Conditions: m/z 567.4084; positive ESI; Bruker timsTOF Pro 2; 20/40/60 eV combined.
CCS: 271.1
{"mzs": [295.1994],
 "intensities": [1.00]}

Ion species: [2M+Na]+. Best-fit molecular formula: C14H28N2O3. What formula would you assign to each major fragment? 295.1994 C14H28N2NaO3+.
